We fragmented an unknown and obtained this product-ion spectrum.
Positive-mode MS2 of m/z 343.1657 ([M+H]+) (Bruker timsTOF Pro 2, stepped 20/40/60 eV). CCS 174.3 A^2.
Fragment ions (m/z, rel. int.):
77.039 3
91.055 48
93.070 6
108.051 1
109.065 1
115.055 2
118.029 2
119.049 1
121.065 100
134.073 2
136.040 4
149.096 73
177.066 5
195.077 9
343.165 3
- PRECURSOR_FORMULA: C19H23N2O4+
- Which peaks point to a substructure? 91.055 = benzyl/tropylium, 77.039 = phenyl
- Top-ranked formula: C19H22N2O4
- Sum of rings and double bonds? 10
- Please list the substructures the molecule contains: carboxylic acid, amide, methoxy, benzene ring, pyridine
- Canonical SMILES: COc1ccccc1CC(C)N(C)C(=O)c1ccc(C(=O)O)c(C)n1
